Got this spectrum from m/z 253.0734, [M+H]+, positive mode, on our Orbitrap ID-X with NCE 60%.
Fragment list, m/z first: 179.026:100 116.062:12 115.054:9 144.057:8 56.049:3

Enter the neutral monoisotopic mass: 252.0666
Precursor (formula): C12H14ClN2O2+
Product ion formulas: 179.026 C10H8ClO+; 116.062 C9H8+; 115.054 C9H7+; 56.049 C3H6N+
Interpret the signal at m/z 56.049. C3H6N+
Assign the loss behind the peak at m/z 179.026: C2H6N2O
Based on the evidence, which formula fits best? C12H13ClN2O2
DBE: 7
Which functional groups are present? urea, benzene ring, aryl chloride
What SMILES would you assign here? CN1C(=O)NC2CC1(C)Oc1ccc(Cl)cc12
